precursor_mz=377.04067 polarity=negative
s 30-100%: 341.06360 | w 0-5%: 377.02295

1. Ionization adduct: [M+Cl]-
2. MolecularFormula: C14H18N2O4S2
3. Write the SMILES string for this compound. Cc1noc(C)c1S(=O)(=O)NC1(c2cccs2)CCOCC1
4. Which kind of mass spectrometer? Orbitrap ID-X
5. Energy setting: 15% (normalized)
